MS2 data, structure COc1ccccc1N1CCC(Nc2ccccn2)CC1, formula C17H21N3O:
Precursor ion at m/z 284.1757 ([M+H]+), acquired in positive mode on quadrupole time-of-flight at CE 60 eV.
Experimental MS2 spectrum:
m/z 77.0390 -> 14 (C6H5+), 78.0341 -> 5 (C5H4N+), 79.0548 -> 5 (C6H7+), 91.0545 -> 10 (C7H7+), 93.0340 -> 5 (C6H5O+), 93.0576 -> 9 (C6H7N+), 106.0649 -> 10 (C7H8N+), 119.0371 -> 9 (C7H5NO+), 120.0446 -> 100 (C7H6NO+), 121.0519 -> 52 (C7H7NO+), 130.0653 -> 7 (C9H8N+), 132.0446 -> 5 (C8H6NO+), 133.0521 -> 10 (C8H7NO+), 133.0763 -> 6 (C8H9N2+), 134.0603 -> 24 (C8H8NO+), 136.0760 -> 9 (C8H10NO+), 146.0604 -> 9 (C9H8NO+), 147.0677 -> 7 (C9H9NO+), 160.0765 -> 5 (C10H10NO+), 174.0918 -> 18 (C11H12NO+).
CCS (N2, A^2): 162.3
